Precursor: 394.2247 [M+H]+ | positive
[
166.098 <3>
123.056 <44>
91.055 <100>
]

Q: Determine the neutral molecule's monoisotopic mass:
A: 393.2165
Q: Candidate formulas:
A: C22H27N5O2 (+2.4 ppm), C17H27F4N5O (+5.7 ppm), C19H33F2NO3S (+6.4 ppm), C17H25F2N9 (-6.8 ppm), C16H32FN5O3S (-9.1 ppm); 45 CHNOPSFCl formulas within 10 ppm
Q: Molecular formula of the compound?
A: C22H27N5O2
Q: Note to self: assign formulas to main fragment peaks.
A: 123.056 C6H7N2O+, 91.055 C7H7+
Q: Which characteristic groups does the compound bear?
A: amide; benzene ring; morpholine; pyrazole
Q: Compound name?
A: 3-(1-benzyl-3,5-dimethyl-1H-pyrazol-4-yl)-4-(1,3-dimethyl-1H-pyrazole-4-carbonyl)morpholine
Q: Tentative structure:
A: Cc1nn(C)cc1C(=O)N1CCOCC1c1c(C)nn(Cc2ccccc2)c1C
Q: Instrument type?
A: Bruker timsTOF Pro 2
Q: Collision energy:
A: 60 eV
Q: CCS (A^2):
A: 197.7
